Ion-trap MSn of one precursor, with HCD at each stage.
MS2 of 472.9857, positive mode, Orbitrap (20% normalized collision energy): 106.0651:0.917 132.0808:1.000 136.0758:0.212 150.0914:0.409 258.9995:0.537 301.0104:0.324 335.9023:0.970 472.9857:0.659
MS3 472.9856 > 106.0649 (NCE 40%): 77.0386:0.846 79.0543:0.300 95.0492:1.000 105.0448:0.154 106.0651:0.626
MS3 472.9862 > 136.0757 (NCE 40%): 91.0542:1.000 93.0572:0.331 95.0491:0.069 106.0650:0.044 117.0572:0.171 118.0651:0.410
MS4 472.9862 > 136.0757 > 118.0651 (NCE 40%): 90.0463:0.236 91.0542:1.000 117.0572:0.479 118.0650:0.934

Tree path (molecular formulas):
C21H19Br2N2O+ -(C14H11Br2NO)-> C7H8N+
C21H19Br2N2O+ -(C13H9Br2N)-> C8H10NO+ -(H2O)-> C8H8N+
What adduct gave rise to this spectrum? [M+H]+
Top-ranked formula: C21H18Br2N2O
Name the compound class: Biphenyls and derivatives
In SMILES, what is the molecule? OC(CNc1ccccc1)Cn1c2ccc(Br)cc2c2cc(Br)ccc21
Proposed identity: P7C3
